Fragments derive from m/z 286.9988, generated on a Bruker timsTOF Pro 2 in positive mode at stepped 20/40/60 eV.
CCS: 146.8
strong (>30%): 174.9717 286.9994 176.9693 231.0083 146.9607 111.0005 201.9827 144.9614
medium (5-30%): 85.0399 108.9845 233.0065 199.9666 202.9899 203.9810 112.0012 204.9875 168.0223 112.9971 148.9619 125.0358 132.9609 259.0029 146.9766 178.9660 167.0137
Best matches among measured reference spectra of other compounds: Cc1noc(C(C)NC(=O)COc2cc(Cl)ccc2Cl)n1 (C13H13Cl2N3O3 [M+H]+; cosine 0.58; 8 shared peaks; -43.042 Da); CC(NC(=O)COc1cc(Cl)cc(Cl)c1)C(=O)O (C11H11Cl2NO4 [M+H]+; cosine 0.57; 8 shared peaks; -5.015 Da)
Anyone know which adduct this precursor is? [M+H-CH3OH]+
Possible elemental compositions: C12H12Cl2N2O4 (+1.0 ppm), C16H6ClF3N2 (+1.8 ppm), C10H8ClFN4O5 (+3.2 ppm), C7H12ClFN4O5S (-7.4 ppm), C9H11ClF3N2O3P (+9.3 ppm); 90 CHNOPSFCl formulas within 10 ppm
Formula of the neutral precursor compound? C12H12Cl2N2O4
What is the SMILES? COCc1nn(CCOc2cc(Cl)cc(Cl)c2)c(=O)o1
